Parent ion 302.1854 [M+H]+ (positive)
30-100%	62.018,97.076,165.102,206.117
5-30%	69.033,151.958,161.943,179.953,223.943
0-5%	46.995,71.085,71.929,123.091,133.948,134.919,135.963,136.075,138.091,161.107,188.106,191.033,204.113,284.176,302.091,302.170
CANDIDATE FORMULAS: C12H24ClN7 (-0.2 ppm), C12H23F4N3O (+1.3 ppm), C10H20FN9O (+2.1 ppm), C17H23N3O2 (-3.0 ppm); 7 CHNOPSFCl formulas within 5 ppm
FORMULA: C17H23N3O2
FRAGMENTS: 206.117 C12H16NO2+, 165.102 C9H13N2O+, 97.076 C5H9N2+
RDBE: 8
SMILES: CCOc1ccc(NC(=O)CC(C)n2nc(C)cc2C)cc1
INSTRUMENT: Orbitrap ID-X
COLLISION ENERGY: NCE 30
